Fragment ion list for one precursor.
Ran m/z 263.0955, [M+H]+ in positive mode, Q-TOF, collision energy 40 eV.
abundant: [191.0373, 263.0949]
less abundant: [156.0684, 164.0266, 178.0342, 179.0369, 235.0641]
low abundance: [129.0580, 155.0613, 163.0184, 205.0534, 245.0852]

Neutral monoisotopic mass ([M+H]+): 263.0955 - 1.0073 = 262.0882 Da
Elemental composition C14H15ClN2O (+3.6 ppm, RDBE 8), picked from 25 formulas within 10 ppm.
Subformula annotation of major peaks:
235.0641 C12H12ClN2O+, loss of ethylene (C2H4)
191.0373 C10H8ClN2+, loss of C4H8O
179.0369 C9H8ClN2+, loss of C5H8O
164.0266 C9H7ClN+, loss of C5H9NO
156.0684 C10H8N2+, loss of C4H8ClO
Record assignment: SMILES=OC1CCN(c2ccnc3cc(Cl)ccc23)CC1; formula=C14H15ClN2O
